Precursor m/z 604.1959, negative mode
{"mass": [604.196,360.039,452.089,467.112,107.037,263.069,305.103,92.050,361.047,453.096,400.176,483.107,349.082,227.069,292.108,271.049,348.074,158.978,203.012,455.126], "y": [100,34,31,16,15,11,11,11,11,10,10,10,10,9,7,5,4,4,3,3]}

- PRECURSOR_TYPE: [M-H]-
- Neutral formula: C32H27F4N5O3
- Connectivity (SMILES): CCOc1ccc(-n2c(C(C)N(Cc3cccnc3)C(=O)Cc3ccc(F)c(C(F)(F)F)c3)nc3ncccc3c2=O)cc1
- Instrument: Orbitrap ID-X
- CE: stepped or merged NCE 20/45/60
